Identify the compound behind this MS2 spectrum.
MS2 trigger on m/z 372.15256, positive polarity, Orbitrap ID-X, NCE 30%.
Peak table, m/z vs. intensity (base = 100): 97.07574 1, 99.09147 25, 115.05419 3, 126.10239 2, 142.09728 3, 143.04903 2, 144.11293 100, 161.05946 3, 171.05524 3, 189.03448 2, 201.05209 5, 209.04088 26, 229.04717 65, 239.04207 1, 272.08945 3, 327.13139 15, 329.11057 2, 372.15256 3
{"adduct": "[M+H]+", "formula": "C17H20F3N3O3", "smiles": "NC(=O)CN1CCN(C(=O)C2CC2c2ccc(OC(F)(F)F)cc2)CC1"}
